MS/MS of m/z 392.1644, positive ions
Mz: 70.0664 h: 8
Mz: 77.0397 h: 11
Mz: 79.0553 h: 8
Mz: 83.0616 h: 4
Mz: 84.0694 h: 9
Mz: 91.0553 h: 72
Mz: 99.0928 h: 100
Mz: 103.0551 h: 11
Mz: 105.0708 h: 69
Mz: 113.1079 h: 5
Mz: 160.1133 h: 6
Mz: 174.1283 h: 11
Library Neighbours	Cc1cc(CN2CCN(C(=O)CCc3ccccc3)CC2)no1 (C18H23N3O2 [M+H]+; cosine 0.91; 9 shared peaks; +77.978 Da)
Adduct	[M+H]+
Formula	C19H25N3O4S
Smiles	CC(CCN1CCN(S(=O)(=O)c2ccc(C(N)=O)o2)CC1)c1ccccc1
Instrument	Bruker timsTOF Pro 2
Collision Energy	60 eV
Ccs	187.0
